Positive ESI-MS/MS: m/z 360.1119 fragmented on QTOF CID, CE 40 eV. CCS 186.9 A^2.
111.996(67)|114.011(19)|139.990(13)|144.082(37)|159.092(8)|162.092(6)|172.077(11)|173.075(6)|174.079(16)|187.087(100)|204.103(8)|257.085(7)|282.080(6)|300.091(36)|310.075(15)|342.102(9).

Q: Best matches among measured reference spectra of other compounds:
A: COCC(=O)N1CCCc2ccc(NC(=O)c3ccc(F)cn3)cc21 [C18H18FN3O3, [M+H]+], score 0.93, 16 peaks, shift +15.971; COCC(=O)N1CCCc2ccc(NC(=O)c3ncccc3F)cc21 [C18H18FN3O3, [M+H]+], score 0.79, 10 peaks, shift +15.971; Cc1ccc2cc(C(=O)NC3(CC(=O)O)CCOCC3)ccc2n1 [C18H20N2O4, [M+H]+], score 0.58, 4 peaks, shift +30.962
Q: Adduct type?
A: [M+H]+
Q: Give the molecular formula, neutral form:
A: C18H18ClN3O3
Q: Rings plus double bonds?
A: 11
Q: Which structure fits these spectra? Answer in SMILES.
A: COCC(=O)N1CCCc2ccc(NC(=O)c3cc(Cl)ccn3)cc21
